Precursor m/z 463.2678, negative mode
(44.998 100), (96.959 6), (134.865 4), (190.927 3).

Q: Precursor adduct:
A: [M+HCOO]-
Q: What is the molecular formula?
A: C21H34N6O3
Q: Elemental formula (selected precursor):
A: C22H35N6O5-
Q: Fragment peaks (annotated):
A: 44.998 CHO2-
Q: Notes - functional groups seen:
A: amide, carbamate, piperidine, piperazine, pyrimidine
Q: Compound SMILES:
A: CCNc1cc(N2CCCC(CCC(=O)N3CCN(C(=O)OCC)CC3)C2)ncn1
Q: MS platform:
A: Orbitrap ID-X
Q: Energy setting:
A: NCE 20%
